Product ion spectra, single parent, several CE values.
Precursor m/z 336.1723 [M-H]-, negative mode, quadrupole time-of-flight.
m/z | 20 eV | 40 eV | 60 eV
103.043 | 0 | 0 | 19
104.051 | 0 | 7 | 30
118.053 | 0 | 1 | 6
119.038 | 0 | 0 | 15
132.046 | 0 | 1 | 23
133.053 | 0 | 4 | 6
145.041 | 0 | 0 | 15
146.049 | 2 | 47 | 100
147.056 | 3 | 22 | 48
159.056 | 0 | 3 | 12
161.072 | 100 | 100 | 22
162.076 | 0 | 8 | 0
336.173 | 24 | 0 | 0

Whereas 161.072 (C9H9N2O-) is the most intense fragment under gentle conditions, 146.049 (C8H6N2O-) prevails under harsh ones.
FRAGMENTS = 161.072 C9H9N2O-; 159.056 C9H7N2O-; 147.056 C8H7N2O-; 146.049 C8H6N2O-; 145.041 C8H5N2O-; 132.046 C8H6NO-; 119.038 C7H5NO-; 104.051 C7H6N-
FORMULA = C20H23N3O2
SMILES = Cc1cc(C)n(CC(=O)NC(c2ccccc2)C(C)C)c(=O)c1C#N
NAME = 2-(3-cyano-4,6-dimethyl-2-oxo-1,2-dihydropyridin-1-yl)-N-(2-methyl-1-phenylpropyl)acetamide
